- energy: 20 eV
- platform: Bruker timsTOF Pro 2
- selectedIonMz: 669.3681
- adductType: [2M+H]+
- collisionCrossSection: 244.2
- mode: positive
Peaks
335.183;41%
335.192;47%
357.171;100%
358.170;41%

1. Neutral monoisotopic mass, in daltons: 334.1794
2. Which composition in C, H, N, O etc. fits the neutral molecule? C20H22N4O
